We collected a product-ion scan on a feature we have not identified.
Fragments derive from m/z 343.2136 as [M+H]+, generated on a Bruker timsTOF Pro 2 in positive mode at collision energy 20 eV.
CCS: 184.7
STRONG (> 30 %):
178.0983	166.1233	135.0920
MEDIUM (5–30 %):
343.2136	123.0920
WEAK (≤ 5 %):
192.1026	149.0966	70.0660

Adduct [M+H]+ -> M = 343.2136 - 1.0073 = 342.2063 Da
33 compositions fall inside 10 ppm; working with C19H26N4O2 (+2.2 ppm; RDBE 9).
Interpretation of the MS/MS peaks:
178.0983 C9H12N3O+, loss of C10H15NO
166.1233 C10H16NO+, loss of C9H11N3O
149.0966 C10H13O+, loss of C9H14N4O
135.0920 C8H11N2+, loss of C11H16N2O2
123.0920 C7H11N2+, loss of C12H16N2O2
ID: c1(C2CCCN2C(=O)NCc2cccnc2N(C)C)ccc(CC)o1  FORMULA: C19H26N4O2
